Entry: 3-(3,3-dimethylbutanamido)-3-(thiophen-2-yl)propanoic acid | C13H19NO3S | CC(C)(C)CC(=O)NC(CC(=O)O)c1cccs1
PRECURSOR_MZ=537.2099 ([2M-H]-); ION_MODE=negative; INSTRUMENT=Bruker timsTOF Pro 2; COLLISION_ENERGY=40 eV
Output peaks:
Large [> 30 %]: 268.1019. Medium [5–30 %]: 114.0938; 170.0271. Small [≤ 5 %]: 113.0968; 126.0371.
